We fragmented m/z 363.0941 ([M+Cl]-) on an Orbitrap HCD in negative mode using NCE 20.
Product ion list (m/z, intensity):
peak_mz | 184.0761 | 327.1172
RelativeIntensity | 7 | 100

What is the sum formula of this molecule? C18H20N2O2S
In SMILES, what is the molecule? S=C(NCC1CCCO1)Nc1ccc(Oc2ccccc2)cc1
